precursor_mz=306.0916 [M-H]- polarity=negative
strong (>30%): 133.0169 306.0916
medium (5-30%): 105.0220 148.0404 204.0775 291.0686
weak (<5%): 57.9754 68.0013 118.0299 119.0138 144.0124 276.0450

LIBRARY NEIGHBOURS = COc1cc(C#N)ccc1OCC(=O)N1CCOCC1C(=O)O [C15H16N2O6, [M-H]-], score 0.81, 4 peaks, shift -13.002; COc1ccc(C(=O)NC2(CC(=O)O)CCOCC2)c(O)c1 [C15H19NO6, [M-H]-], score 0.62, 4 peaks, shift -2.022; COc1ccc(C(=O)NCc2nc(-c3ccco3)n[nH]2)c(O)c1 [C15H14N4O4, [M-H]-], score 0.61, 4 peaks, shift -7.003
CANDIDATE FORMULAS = C14H17N3O3S (-0.6 ppm), C12H11F2N7O (-1.4 ppm), C14H14F5NO (-2.2 ppm), C9H20F3N3OS2 (-3.6 ppm); 25 CHNOPSFCl formulas within 5 ppm
FORMULA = C14H17N3O3S
SMILES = COc1ccc(C=NNC2=NC(=O)C(C)(C)S2)cc1OC
INSTRUMENT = Orbitrap ID-X, MSn scans merged into one pseudo-MS2
COLLISION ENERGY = merged NCE 20/40/45/60
